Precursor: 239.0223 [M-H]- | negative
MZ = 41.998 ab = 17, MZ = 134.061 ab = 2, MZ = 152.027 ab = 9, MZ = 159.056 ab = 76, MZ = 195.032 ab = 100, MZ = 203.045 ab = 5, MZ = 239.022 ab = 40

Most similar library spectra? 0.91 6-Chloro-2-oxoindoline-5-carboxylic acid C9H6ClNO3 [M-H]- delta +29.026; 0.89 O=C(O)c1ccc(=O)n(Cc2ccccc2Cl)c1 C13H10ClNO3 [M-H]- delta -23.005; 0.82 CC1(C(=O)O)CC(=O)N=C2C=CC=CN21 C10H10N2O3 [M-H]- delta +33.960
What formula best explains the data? C10H9ClN2O3
Name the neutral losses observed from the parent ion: ClH (hydrogen chloride) to 203.045, CO2 (carbon dioxide) to 195.032
Substructure-indicative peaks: 41.998 = cyanate
Putative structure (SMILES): O=C(O)c1ccc(Cl)c(N2CCNC2=O)c1
Instrument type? Orbitrap ID-X
CE: merged NCE 20/30/60
